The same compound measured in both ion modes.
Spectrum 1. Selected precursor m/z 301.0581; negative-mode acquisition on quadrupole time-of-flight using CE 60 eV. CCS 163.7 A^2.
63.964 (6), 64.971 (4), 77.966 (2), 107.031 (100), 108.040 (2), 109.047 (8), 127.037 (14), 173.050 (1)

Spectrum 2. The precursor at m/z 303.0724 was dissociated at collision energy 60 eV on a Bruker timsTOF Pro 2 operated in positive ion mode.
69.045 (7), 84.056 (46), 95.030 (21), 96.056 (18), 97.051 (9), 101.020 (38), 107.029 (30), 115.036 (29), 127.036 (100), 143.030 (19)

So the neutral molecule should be 302.0654 from 301.0581 as [M-H]-, 302.0651 from 303.0724 as [M+H]+.
formula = C11H12F2N4O2S
fragments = from the [M-H]- precursor, 127.037 C7H5F2-, 64.971 HO2S-, 63.964 O2S-
name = 2,4-difluoro-5-methyl-N-[(4-methyl-4H-1,2,4-triazol-3-yl)methyl]benzene-1-sulfonamide
smiles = Cc1cc(S(=O)(=O)NCc2nncn2C)c(F)cc1F
